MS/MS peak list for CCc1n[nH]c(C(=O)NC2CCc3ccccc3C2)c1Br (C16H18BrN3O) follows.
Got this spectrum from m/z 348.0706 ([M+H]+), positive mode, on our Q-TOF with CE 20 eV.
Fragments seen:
131.0862 <903> [C10H11+] 200.9665 <634> [C6H6BrN2O+] 217.9931 <1000> [C6H9BrN3O+] 348.0713 <806> [C16H19BrN3O+]
